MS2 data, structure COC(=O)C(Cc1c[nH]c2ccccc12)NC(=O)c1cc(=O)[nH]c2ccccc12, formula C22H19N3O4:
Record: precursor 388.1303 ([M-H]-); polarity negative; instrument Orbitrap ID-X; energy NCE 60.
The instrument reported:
- pic 41.9979 intensité 11 [CNO-]
- pic 98.9952 intensité 29
- pic 114.0187 intensité 4 [C4H4NO3-]
- pic 116.0495 intensité 24 [C8H6N-]
- pic 128.0494 intensité 6 [C9H6N-]
- pic 141.0446 intensité 8 [C9H5N2-]
- pic 144.0443 intensité 100 [C9H6NO-]
- pic 154.0522 intensité 4
- pic 155.0602 intensité 22 [C10H7N2-]
- pic 169.0393 intensité 3 [C10H5N2O-]
- pic 182.0470 intensité 21
- pic 183.0548 intensité 89 [C11H7N2O-]
- pic 199.0494 intensité 3 [C11H7N2O2-]
- pic 227.0443 intensité 10 [C12H7N2O3-]
